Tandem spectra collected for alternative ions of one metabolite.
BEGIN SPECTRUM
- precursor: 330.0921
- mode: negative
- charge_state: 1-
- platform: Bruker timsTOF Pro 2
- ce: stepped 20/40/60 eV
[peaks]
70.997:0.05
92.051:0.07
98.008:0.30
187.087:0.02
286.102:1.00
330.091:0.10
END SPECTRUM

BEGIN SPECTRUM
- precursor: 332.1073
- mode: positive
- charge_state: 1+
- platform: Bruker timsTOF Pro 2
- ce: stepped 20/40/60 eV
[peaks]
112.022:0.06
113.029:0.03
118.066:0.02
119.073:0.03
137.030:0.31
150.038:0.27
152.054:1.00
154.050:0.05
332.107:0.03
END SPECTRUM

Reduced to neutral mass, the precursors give 331.0994 from 330.0921 as [M-H]-, 331.1000 from 332.1073 as [M+H]+.
What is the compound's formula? C16H17N3O3S
Label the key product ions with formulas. from the [M+H]+ precursor, 152.054 C8H10NS+; 150.038 C8H8NS+; 137.030 C7H7NS+; 113.029 C5H7NS+; 112.022 C5H6NS+
Compound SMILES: Cc1csc(C(NC(=O)c2ccc(C(=O)O)c(C)n2)C2CC2)n1
